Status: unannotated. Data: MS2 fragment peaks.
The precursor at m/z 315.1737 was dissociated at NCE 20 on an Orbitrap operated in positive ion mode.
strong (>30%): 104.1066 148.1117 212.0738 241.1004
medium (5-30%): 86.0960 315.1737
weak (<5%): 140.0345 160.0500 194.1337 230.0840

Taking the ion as [M+H]+, the neutral mass is 315.1737 - 1.0073 = 314.1664 Da.
Taking C15H26N2O3S from the 18 candidates at 5 ppm (0.0 ppm error, RDBE 4).
Interpretation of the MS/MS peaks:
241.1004 C11H17N2O2S+, loss of C4H10O
212.0738 C10H14NO2S+, loss of C5H13NO
148.1117 C10H14N+, loss of C5H13NO3S
104.1066 C5H14NO+, loss of C10H13NO2S
86.0960 C5H12N+, loss of C10H15NO3S
Answer: C15H26N2O3S, CC(NCCC(C)(C)O)c1ccc(S(=O)(=O)N(C)C)cc1
